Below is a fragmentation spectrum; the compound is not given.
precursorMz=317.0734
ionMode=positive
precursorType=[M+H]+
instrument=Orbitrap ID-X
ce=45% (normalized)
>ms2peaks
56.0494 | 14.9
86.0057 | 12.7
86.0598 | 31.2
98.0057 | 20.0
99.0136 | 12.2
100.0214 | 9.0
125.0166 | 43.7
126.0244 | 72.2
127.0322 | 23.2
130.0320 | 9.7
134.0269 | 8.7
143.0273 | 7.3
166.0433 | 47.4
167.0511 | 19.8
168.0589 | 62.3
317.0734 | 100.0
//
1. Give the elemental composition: C11H16N4O3S2
2. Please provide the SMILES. CCc1nc2sc(C)nn2c1S(=O)(=O)N1CCOCC1
3. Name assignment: 4-({6-ETHYL-2-METHYLIMIDAZO[2,1-B][1,3,4]THIADIAZOL-5-YL}SULFONYL)MORPHOLINE
